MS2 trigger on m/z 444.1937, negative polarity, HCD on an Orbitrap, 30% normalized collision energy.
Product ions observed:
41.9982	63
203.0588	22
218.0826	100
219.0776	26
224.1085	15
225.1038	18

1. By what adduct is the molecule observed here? [M-H]-
2. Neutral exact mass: 445.2002
3. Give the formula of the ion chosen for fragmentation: C26H26N3O4-
4. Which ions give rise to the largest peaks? 219.0776 C11H11N2O3-, 218.0826 C12H12NO3-, 41.9982 CNO-
5. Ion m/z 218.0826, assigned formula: C12H12NO3-
6. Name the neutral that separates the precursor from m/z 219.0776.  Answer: C15H15NO
7. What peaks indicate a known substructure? 41.9982 = cyanate
8. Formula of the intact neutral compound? C26H27N3O4
9. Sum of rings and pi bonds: 15
10. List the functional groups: lactam; methoxy; urea; benzene ring
11. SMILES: COc1ccc(N2CC(NC(=O)NC(c3ccccc3)c3ccccc3)CC2=O)cc1OC
